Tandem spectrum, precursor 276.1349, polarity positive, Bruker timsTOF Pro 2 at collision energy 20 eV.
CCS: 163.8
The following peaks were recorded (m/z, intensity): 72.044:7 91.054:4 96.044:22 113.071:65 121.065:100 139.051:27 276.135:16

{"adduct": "[M+H]+", "neutral_mass": "275.1270", "fragments": "139.051 C6H7N2O2+, 121.065 C8H9O+, 113.071 C5H9N2O+", "formula": "C14H17N3O3", "smiles": "O(C)c1cccc(CNC(=O)NCc2cc(C)no2)c1"}
